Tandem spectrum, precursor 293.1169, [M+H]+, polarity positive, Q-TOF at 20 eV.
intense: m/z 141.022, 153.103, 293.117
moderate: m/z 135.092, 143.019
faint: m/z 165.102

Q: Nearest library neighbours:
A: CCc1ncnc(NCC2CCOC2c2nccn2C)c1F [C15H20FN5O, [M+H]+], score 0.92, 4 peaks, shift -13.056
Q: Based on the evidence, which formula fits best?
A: C14H17ClN4O
Q: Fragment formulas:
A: 165.102 C9H13N2O+; 153.103 C8H13N2O+; 141.022 C6H6ClN2+; 135.092 C8H11N2+
Q: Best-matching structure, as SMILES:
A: Clc1cccnc1NCC1CCCOC1c1ccn[nH]1
